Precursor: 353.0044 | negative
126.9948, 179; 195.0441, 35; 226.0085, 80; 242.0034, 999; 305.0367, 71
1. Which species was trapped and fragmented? [M-H]-
2. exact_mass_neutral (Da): 354.0117
3. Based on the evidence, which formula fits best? C19H11ClO3S
4. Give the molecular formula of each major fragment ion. 242.0034 C13H6O3S-, 226.0085 C13H6O2S-, 195.0441 C13H7O2-
5. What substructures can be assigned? ketone, benzene ring, aryl chloride
6. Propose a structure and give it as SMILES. c1([S+]([O-])C2=C(O)c3cccc4cccc(c34)C2=O)ccc(Cl)cc1
7. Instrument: Orbitrap ID-X
8. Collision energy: NCE 45%
